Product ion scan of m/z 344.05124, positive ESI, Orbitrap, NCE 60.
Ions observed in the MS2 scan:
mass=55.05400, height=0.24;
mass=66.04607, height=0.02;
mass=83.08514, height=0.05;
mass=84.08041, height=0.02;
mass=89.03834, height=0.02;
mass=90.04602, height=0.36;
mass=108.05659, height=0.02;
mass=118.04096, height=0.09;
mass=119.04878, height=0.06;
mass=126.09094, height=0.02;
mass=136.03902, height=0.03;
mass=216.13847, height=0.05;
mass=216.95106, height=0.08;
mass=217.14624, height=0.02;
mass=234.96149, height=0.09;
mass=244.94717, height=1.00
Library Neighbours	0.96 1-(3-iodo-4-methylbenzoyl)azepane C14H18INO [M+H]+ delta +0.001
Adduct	[M+H]+
Formula	C14H18INO
Fragments	118.04096 C8H6O+; 90.04602 C7H6+; 55.05400 C4H7+
Rdbe	6
Smiles	Cc1ccc(C(=O)N2CCC(C)CC2)cc1I
